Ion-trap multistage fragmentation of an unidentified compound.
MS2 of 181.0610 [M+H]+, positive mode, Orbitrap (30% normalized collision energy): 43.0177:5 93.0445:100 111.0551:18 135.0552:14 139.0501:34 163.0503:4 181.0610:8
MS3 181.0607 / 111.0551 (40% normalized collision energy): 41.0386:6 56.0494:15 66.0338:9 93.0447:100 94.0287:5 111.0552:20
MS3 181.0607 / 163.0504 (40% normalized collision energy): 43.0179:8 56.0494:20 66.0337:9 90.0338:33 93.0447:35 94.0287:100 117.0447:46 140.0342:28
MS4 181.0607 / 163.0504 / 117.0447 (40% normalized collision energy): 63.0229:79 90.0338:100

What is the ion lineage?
C8H9N2O3+, minus C3H2O2 gives C5H7N2O+
C8H9N2O3+, minus H2O gives C8H7N2O2+, minus CH2O2 gives C7H5N2+
FORMULA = C8H8N2O3
NAME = 6-Acetamidopicolinic acid
SMILES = c1ccc(NC(C)=O)nc1C(=O)O
